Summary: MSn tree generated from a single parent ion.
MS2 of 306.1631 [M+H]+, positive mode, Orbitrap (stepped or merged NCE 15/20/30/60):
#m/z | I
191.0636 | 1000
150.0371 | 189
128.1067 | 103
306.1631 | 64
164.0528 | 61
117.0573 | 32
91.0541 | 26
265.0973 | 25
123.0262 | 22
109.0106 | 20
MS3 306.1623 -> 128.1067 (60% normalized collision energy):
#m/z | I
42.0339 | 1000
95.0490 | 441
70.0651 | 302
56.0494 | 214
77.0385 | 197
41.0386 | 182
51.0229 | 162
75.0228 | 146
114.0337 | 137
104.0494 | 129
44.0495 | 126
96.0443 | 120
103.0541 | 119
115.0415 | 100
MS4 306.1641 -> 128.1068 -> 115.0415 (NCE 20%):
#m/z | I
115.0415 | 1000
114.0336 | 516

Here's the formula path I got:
C16H24N3OS+ -(C9H10N2S)-> C7H14NO+
1. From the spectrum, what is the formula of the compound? C16H23N3OS
2. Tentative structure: Cc1nc(C)c2c(C)c(CNCC3CCCCO3)sc2n1
